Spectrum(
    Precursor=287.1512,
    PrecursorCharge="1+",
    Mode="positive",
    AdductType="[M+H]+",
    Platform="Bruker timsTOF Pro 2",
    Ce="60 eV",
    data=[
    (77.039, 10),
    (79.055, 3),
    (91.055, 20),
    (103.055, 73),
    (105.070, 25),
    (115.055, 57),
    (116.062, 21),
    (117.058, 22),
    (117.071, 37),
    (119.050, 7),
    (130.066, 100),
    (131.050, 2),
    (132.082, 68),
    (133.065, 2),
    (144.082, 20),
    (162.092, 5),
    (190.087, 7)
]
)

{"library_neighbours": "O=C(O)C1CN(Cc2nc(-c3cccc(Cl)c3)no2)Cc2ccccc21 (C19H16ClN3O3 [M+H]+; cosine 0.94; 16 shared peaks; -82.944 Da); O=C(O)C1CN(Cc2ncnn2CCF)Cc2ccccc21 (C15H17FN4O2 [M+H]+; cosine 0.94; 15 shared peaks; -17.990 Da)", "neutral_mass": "286.1430", "candidate_formulas": "C12H19FN4O3 (-0.7 ppm), C15H18N4O2 (+3.3 ppm), C9H20F2N4O4 (-4.7 ppm), C10H24FN2O4P (-6.5 ppm); 22 CHNOPSFCl formulas within 10 ppm", "formula": "C15H18N4O2", "fragments": "132.082 C9H10N+, 130.066 C9H8N+, 103.055 C8H7+", "smiles": "CCn1ncnc1CN1Cc2ccccc2C(C(=O)O)C1"}
